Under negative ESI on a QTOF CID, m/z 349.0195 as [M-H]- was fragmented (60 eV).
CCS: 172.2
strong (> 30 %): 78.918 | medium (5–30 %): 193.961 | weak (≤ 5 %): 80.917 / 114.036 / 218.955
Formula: C15H15BrN2O3
Interpreted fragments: 193.961 C8H5BrN-, 78.918 Br-
Which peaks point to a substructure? 78.918 = bromide
Annotated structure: O=C(O)C1CCCN(C(=O)c2cc3ccc(Br)cc3[nH]2)C1
